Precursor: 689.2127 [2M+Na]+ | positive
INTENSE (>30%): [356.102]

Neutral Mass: 333.1113
Formula: C19H15N3O3
Instrument: Bruker timsTOF Pro 2
Collision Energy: 20 eV
Ccs: 249.1
